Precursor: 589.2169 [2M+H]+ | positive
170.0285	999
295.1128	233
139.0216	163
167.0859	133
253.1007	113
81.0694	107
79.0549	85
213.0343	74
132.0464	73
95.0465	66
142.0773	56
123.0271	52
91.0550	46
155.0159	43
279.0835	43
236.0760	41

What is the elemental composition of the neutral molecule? C14H18N2O3S
Formula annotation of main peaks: 253.1007 C12H17N2O2S+, 170.0285 C7H8NO2S+, 139.0216 C7H7OS+
Ring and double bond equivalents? 7
Which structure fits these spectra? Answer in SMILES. NS(=O)(=O)c1cccc(CNC(=O)CC2C=CCC2)c1
What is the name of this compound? 2-(cyclopent-2-en-1-yl)-N-[(3-sulfamoylphenyl)methyl]acetamide
Instrument: Bruker timsTOF Pro 2
Collision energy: 60 eV
CCS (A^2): 228.4
